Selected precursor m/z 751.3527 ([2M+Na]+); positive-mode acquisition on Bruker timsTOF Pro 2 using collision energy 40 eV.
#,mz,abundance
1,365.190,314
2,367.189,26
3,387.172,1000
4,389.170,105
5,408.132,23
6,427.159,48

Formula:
C19H28N2O3S
What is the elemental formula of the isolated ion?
C38H56N4NaO6S2+
